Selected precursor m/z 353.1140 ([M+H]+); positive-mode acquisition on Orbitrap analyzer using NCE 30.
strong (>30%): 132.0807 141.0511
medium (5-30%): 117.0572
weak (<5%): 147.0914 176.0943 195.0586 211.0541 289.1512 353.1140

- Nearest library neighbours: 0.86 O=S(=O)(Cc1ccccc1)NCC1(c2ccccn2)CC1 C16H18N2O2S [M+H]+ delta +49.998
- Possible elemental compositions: C25H14F2 (+1.0 ppm), C17H18F2N2O2S (+2.9 ppm), C15H20F3O4P (+4.5 ppm); 49 CHNOPSFCl formulas within 5 ppm
- Which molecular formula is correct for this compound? C17H18F2N2O2S
- Which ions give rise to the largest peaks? 141.0511 C8H7F2+; 132.0807 C9H10N+; 117.0572 C8H7N+
- RDBE: 9
- Functional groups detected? sulfonamide, benzene ring, pyridine
- Structure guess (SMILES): O=S(=O)(Cc1ccc(C(F)F)cc1)NCC1(c2ccccn2)CC1
